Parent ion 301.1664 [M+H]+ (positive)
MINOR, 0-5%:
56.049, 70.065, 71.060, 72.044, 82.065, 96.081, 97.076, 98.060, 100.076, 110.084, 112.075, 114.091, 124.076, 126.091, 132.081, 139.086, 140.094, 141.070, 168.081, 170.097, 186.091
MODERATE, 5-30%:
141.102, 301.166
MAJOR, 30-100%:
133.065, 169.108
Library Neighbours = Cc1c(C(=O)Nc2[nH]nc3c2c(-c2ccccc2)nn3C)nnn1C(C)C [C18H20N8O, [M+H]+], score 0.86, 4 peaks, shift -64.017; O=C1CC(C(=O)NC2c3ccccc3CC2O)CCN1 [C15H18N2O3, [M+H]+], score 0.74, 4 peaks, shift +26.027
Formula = C16H20N4O2
Fragments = 169.108 C7H13N4O+, 133.065 C9H9O+, 70.065 C4H8N+
Smiles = C1COCCN1Cc1cn(C2Cc3ccccc3C2O)nn1
Instrument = Orbitrap ID-X
Collision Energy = NCE 20%
